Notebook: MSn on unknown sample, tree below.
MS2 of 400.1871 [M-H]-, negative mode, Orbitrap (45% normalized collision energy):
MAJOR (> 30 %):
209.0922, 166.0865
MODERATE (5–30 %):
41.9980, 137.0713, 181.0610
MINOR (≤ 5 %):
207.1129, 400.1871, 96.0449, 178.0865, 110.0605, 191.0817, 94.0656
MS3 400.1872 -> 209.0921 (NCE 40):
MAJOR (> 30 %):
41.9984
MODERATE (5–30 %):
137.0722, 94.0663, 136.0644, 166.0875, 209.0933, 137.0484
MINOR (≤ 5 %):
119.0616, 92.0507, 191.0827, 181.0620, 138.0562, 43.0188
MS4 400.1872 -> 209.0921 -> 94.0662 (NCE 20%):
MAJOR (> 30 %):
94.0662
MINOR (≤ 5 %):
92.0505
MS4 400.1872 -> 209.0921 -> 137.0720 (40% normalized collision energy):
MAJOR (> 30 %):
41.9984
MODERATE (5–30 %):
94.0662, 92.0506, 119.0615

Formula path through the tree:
C21H26N3O5- -(C11H13NO2)-> C10H13N2O3- -(C4H5NO3)-> C6H8N-
C21H26N3O5- -(C11H13NO2)-> C10H13N2O3- -(C3H4O2)-> C7H9N2O-
1. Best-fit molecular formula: C21H27N3O5
2. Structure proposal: O=C(c1[nH]c(C)c(C(=O)OCC)c1C)N1CCCC(C(=O)NCc2ccco2)C1
3. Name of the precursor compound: ETHYL 5-(3-{[(FURAN-2-YL)METHYL]CARBAMOYL}PIPERIDINE-1-CARBONYL)-2,4-DIMETHYL-1H-PYRROLE-3-CARBOXYLATE
